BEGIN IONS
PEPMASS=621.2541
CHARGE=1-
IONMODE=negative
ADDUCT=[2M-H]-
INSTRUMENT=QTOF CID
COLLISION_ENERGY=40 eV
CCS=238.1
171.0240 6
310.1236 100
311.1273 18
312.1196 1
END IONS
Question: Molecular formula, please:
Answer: C14H21N3O3S
Question: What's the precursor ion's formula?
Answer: C28H41N6O6S2-
Question: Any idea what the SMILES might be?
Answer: Cc1ncc(S(N)(=O)=O)cc1C(=O)NCC1(C(C)C)CC1
